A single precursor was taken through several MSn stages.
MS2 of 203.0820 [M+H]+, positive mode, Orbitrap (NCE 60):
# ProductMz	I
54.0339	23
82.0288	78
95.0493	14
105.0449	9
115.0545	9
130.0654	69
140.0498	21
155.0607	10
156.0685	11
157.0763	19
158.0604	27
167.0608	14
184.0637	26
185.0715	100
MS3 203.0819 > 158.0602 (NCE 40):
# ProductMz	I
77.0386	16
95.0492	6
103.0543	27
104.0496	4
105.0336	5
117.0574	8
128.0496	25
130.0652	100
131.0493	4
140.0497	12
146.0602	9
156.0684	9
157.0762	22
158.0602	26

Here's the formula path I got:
C11H11N2O2+ -(CH3NO)-> C10H8NO+
formula: C11H10N2O2
class: Diazanaphthalenes / Benzodiazines
smiles: O=c1c2ccccc2nc2n1CCC2O
name: Vasicinone
